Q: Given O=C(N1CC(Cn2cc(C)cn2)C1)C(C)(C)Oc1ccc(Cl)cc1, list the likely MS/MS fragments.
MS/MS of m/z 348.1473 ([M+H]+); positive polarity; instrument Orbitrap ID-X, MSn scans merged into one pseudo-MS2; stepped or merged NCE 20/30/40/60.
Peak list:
(348.1469, 100) C18H23ClN3O2+
(121.0759, 90) C7H9N2+
(192.1495, 75) C11H18N3+
(221.1525, 63)
(220.1445, 36) C12H18N3O+
(56.0494, 34) C3H6N+
(95.0602, 21) C5H7N2+
(162.1025, 18) C9H12N3+
(135.0916, 18) C8H11N2+
(94.0650, 17) C6H8N+
(110.0963, 16) C7H12N+
(150.1025, 16) C8H12N3+
(153.1021, 11)
(69.0334, 11) C4H5O+
(70.0650, 9) C4H8N+
(138.0912, 8) C8H12NO+
(133.0760, 8) C8H9N2+
(69.0572, 7) C4H7N+
(178.0976, 7) C9H12N3O+
(68.0493, 6) C4H6N+
